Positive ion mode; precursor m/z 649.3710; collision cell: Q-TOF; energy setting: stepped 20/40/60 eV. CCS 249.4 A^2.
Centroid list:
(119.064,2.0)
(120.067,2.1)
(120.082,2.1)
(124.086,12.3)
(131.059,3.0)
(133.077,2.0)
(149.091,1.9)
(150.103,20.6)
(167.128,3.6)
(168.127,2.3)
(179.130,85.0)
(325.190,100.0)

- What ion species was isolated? [2M+H]+
- Identify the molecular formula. C16H20N8
- What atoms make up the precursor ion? C32H41N16+
- Major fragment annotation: 325.190 C16H21N8+; 179.130 C9H15N4+; 167.128 C8H15N4+; 150.103 C8H12N3+; 124.086 C6H10N3+
- Which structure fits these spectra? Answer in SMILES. c1ccccc1-n1nnnc1CNC1CCc2nc(CC)nn2C1
